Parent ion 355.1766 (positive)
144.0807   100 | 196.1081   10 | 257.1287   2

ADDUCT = [M+H]+
FORMULA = C19H22N4O3
FRAGMENTS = 196.1081 C9H14N3O2+, 144.0807 C10H10N+
SMILES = c1(C)cn(CC(=O)N2CC(O)CC2c2nnc(CC)o2)c2ccccc12
NAME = 1-[(2R,4R)-2-(5-ethyl-1,3,4-oxadiazol-2-yl)-4-hydroxypyrrolidin-1-yl]-2-(3-methyl-1H-indol-1-yl)ethan-1-one
INSTRUMENT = Orbitrap ID-X
COLLISION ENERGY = NCE 30%
